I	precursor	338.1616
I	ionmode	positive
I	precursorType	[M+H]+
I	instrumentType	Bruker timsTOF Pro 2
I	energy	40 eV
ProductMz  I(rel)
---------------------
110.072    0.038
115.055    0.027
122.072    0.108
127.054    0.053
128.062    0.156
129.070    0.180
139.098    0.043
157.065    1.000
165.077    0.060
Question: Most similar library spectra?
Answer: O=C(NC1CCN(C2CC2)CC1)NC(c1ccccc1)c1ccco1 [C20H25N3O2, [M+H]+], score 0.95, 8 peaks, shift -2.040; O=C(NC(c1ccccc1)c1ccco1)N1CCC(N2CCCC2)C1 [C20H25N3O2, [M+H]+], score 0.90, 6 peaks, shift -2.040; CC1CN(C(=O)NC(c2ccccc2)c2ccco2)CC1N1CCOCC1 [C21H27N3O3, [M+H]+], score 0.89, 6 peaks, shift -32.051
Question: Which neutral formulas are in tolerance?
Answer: C18H19N5O2 (+1.3 ppm), C12H25Cl2N7 (-1.6 ppm), C17H24ClN3O2 (-4.1 ppm); 38 CHNOPSFCl formulas within 10 ppm
Question: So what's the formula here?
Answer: C18H19N5O2
Question: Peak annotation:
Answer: 157.065 C11H9O+; 129.070 C10H9+; 128.062 C10H8+
Question: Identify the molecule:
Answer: 1-[(furan-2-yl)(phenyl)methyl]-3-({5H,6H,7H-pyrrolo[2,1-c][1,2,4]triazol-3-yl}methyl)urea
Question: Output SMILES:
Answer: O=C(NCc1nnc2n1CCC2)NC(c1ccccc1)c1ccco1
